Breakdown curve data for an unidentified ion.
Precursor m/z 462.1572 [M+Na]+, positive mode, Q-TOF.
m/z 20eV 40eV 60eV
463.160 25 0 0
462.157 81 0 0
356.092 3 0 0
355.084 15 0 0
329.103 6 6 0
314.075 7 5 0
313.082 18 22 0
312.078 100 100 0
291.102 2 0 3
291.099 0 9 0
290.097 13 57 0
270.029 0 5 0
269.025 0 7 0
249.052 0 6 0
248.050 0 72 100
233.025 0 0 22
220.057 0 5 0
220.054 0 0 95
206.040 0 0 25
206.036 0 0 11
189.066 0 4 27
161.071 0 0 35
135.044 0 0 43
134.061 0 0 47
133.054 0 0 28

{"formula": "C22H25N5O3S", "smiles": "COc1ccc(-c2nnc(SCC(=O)NC(=O)NCc3ccccc3)n2C(C)C)cc1"}
